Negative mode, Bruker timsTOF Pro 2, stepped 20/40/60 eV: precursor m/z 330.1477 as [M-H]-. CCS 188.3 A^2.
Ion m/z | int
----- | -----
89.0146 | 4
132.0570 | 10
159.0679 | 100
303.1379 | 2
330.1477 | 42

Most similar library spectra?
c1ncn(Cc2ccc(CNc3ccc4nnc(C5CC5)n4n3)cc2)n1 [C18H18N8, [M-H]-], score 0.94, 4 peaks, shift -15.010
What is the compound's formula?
C18H17N7
Resolved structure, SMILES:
c1(NCc2ccc(-n3cccn3)cc2)ccc2nnc(C3CC3)n2n1
